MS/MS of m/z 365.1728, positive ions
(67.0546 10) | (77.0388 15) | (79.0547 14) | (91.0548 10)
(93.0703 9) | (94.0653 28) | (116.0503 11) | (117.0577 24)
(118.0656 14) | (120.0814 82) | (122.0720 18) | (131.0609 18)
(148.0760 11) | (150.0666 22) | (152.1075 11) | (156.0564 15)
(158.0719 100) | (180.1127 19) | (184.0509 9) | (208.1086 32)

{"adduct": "[M+H]+", "formula": "C19H20N6O2", "fragments": "158.0719 C9H8N3+; 150.0666 C7H8N3O+; 117.0577 C8H7N+", "rdbe": "13", "groups": "methoxy; benzene ring; indole", "smiles": "COCCn1nnc2c1CC(c1nc(-c3cccc4[nH]ccc34)no1)CC2", "instrument": "Bruker timsTOF Pro 2", "collision_energy": "40 eV", "ccs": "188.4"}
